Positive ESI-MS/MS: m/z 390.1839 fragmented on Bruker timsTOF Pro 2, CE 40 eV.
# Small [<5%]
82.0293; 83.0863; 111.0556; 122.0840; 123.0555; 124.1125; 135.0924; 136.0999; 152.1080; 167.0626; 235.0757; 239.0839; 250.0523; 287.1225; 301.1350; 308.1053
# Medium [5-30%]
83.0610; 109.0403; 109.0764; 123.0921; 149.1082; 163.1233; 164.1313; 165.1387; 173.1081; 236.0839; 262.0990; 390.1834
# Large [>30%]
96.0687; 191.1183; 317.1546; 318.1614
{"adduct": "[M+H]+", "neutral_mass": "389.1751", "formula": "C20H24FN3O4", "rdbe": "10", "smiles": "CC(Oc1ccc(NC(=O)c2cn(C)nc2C2CCCCC2)cc1F)C(=O)O"}
